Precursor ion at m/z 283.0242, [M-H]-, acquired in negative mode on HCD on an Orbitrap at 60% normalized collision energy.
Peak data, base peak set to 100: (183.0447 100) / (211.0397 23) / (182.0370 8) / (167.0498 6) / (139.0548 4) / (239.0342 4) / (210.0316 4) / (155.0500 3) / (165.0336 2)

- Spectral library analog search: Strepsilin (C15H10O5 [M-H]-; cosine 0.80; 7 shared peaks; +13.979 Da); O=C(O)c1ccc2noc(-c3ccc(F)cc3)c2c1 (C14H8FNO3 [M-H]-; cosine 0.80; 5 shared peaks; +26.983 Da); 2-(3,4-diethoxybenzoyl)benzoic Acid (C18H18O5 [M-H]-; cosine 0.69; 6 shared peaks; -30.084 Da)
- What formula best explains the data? C15H8O6
- Assign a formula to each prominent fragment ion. 239.0342 C14H7O4-; 211.0397 C13H7O3-; 183.0447 C12H7O2-; 182.0370 C12H6O2-; 167.0498 C12H7O-
- From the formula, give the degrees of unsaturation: 12
- What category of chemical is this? Anthracenes / Anthracenecarboxylic acids and derivatives
- Biosynthetic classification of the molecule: Polyketides > Polycyclic aromatic polyketides > Anthraquinones and anthrones
- Substructures: carboxylic acid; ketone; phenol; benzene ring
- Can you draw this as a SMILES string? O=C1c2cccc(O)c2C(=O)c2c(O)cc(C(=O)O)cc21
- Name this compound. Rhein
- From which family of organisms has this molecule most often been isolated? Polygonaceae
